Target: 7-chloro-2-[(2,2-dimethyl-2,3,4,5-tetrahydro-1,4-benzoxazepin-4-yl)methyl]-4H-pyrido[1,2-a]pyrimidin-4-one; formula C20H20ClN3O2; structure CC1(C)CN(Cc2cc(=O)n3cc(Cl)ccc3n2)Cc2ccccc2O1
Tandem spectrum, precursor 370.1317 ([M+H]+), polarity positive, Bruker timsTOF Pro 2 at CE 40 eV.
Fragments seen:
m/z (Th)     RA           Annotation
======================================
107.0495     60           C7H7O+
165.0217     189          C8H6ClN2+
193.0166     999          C9H6ClN2O+
219.0687     38
246.0798     38           C13H13ClN3+
264.0900     116          C13H15ClN3O+
CCS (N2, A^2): 187.0
